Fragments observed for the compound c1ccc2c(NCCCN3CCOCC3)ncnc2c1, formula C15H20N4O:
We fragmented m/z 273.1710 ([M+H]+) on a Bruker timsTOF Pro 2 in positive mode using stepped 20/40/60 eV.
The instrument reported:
mz <- c(100.0760, 126.0917, 128.1075, 129.0452, 131.0610, 158.0719, 186.1033, 273.1718)
int <- c(88.7, 14.3, 74.5, 7.8, 36.6, 35.4, 44.4, 100.0)
CCS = 161.9
